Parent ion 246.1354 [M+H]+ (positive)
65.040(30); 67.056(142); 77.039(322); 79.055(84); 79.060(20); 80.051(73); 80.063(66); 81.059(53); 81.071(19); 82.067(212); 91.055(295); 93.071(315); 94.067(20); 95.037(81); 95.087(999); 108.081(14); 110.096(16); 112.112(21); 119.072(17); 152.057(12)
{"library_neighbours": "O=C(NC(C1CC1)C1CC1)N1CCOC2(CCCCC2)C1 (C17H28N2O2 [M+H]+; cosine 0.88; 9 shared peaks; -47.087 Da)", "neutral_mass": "245.1277", "candidate_formulas": "C12H15N5O (+1.9 ppm), C9H16FN5O2 (-2.8 ppm), C10H20N3O2P (-4.9 ppm); 8 CHNOPSFCl formulas within 10 ppm", "formula": "C12H15N5O", "smiles": "N#Cc1ncn(CC(=O)NCC2(C3CC3)CC2)n1", "instrument": "Bruker timsTOF Pro 2", "collision_energy": "40 eV", "ccs": "167.7"}
